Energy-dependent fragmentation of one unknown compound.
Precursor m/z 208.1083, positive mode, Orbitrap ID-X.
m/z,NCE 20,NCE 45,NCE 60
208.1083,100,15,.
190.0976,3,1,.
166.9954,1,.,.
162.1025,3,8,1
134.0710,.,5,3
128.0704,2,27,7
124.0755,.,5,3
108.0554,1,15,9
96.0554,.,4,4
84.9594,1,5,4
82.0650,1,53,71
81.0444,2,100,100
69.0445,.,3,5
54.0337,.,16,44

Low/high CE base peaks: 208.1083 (C10H14N3O2+) / 81.0444 (C4H5N2+).
- How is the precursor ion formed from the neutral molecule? [M+H]+
- Molecular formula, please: C10H13N3O2
- Propose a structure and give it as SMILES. O=C(O)C1CCN(c2cnccn2)CC1
